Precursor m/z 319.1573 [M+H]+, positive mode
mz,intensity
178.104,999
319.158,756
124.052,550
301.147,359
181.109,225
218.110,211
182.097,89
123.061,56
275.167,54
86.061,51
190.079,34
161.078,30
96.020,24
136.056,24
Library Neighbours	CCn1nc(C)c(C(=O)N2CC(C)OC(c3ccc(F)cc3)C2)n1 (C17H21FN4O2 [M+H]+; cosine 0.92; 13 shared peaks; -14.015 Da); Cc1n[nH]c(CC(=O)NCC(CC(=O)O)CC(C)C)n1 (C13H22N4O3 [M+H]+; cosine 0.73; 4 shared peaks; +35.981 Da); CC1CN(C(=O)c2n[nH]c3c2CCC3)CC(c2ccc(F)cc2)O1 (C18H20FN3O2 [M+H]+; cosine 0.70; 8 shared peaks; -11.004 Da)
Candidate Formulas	C16H19FN4O2 (+2.6 ppm), C14H24FN2O3P (-2.6 ppm), C11H25F2N2O4P (-6.2 ppm), C12H25ClF2N2O3 (-6.8 ppm); 36 CHNOPSFCl formulas within 10 ppm
Formula	C16H19FN4O2
Smiles	CCn1ncc(C(=O)N2CC(C)OC(c3ccc(F)cc3)C2)n1
Instrument	Bruker timsTOF Pro 2
Collision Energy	20 eV
Ccs	176.8
